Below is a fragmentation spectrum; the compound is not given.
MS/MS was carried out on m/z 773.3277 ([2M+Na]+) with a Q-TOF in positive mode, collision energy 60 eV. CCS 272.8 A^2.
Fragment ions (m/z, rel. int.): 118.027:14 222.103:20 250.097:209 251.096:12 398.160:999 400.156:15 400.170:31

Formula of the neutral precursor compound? C21H21N5O2. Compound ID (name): N,1,3-trimethyl-N-[(5-methyl-1,2-oxazol-3-yl)methyl]-6-phenyl-1H-pyrazolo[3,4-b]pyridine-4-carboxamide. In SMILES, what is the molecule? Cc1cc(CN(C)C(=O)c2cc(-c3ccccc3)nc3c2c(C)nn3C)no1.
